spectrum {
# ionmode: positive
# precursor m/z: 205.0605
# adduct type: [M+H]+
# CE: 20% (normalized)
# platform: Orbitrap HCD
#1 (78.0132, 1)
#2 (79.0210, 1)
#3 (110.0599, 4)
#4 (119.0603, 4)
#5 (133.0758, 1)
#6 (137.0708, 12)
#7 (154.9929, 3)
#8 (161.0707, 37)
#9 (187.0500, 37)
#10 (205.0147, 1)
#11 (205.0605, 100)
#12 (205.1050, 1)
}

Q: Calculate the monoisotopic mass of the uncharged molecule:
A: 204.0535
Q: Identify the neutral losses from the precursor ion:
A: H2O (water) to 187.0500; CO2 (carbon dioxide) to 161.0707
Q: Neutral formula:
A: C10H8N2O3
Q: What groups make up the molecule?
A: carboxylic acid; pyridine; pyrimidine
Q: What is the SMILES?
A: Cc1ccc2ncc(C(=O)O)c(=O)n2c1
Q: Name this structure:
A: 7-methyl-4-oxo-4H-pyrido[1,2-a]pyrimidine-3-carboxylic acid
